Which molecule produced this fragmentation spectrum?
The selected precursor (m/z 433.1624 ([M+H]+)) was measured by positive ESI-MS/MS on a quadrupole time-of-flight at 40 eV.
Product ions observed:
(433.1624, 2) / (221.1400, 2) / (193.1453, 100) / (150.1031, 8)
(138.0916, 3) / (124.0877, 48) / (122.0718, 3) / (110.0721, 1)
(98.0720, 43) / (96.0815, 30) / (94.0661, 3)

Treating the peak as [M+H]+ leaves a neutral of 433.1624 - 1.0073 = 432.1551 Da.
Even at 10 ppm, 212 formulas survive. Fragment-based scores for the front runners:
C15H26F2N2O10 -1.0 ppm, 100%
C22H20N6O4 +1.2 ppm, 100%
C15H17F5N10 -1.5 ppm, 100%
C20H22F2N6OS +1.7 ppm, 100%
C23H16N10 -1.9 ppm, 100%
Coverage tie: C20H22F2N6OS and C23H16N10. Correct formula C20H22F2N6OS, mass error +1.7 ppm, RDBE 12.
Product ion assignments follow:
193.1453 C10H17N4+, loss of C10H6F2N2OS
150.1031 C8H12N3+, loss of C12H11F2N3OS
98.0720 C4H8N3+, loss of C16H15F2N3OS
96.0815 C6H10N+, loss of C14H13F2N5OS
Substructures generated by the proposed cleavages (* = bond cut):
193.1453 *C(C)N1CCN(c2nccn2C)CC1
150.1031 *CCN(CC*)c1nccn1C
98.0720 *N(*)c1nccn1C
The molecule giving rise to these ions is c1(N2CCN(C(C)C(=O)Nc3nc(-c4ccc(F)c(F)c4)cs3)CC2)nccn1C (C20H22F2N6OS).
